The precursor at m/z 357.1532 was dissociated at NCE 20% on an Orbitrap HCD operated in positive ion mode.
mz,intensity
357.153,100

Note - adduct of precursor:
[M+Na]+
Anyone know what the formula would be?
C16H22N4O4
